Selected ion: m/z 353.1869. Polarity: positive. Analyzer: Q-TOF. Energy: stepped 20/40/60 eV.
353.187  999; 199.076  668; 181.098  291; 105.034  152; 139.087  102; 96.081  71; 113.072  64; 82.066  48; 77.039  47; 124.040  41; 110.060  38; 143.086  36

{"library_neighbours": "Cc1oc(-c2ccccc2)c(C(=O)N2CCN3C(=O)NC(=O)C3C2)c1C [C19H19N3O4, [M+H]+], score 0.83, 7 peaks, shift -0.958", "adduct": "[M+H]+", "neutral_mass": "352.1787", "formula": "C21H24N2O3", "fragments": "199.076 C13H11O2+, 181.098 C9H13N2O2+, 139.087 C7H11N2O+, 110.060 C6H8NO+, 105.034 C7H5O+, 96.081 C6H10N+, 82.066 C5H8N+, 77.039 C6H5+", "diagnostic_ions": "77.039 = phenyl", "name": "8-(4,5-dimethyl-2-phenylfuran-3-carbonyl)-2,8-diazaspiro[4.5]decan-3-one", "smiles": "Cc1oc(-c2ccccc2)c(C(=O)N2CCC3(CC2)CNC(=O)C3)c1C"}
